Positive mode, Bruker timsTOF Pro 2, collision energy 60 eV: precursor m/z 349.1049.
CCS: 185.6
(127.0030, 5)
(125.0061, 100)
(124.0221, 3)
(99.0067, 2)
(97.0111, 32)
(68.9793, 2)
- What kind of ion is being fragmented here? [M+H]+
- Which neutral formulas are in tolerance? C16H25ClO2S2 (-2.4 ppm), C17H20N2O2S2 (+2.9 ppm), C9H22ClN4O6P (+3.1 ppm), C16H17ClN4O3 (-3.7 ppm), C18H21O3PS (+7.8 ppm); 108 CHNOPSFCl formulas within 10 ppm
- Based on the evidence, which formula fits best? C17H20N2O2S2
- Calculated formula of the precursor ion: C17H21N2O2S2+
- Identify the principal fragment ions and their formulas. 125.0061 C6H5OS+; 97.0111 C5H5S+
- Top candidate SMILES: Cc1cscc1C(=O)NCC(NC(=O)c1cscc1C)C1CC1
- What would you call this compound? N-{1-cyclopropyl-2-[(4-methylthiophen-3-yl)formamido]ethyl}-4-methylthiophene-3-carboxamide
